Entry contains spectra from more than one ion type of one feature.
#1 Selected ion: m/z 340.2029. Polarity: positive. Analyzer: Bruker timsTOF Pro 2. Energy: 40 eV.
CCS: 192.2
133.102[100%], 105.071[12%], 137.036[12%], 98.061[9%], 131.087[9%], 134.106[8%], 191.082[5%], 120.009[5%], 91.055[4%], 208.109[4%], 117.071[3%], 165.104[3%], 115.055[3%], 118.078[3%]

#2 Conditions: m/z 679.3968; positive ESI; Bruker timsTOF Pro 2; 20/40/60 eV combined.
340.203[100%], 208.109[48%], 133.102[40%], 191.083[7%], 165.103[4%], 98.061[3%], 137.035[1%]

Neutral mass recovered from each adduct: 339.1956 from 340.2029 as [M+H]+; 339.1948 from 679.3968 as [2M+H]+.
Formula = C20H25N3O2
Fragments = from the [2M+H]+ precursor, 340.203 C20H26N3O2+, 208.109 C10H14N3O2+, 191.083 C10H11N2O2+, 165.103 C9H13N2O+, 133.102 C10H13+
Smiles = c1ccc(C)c(C)c1C(C)NC(=O)c1c[nH]c(C(=O)N2CCCC2)c1
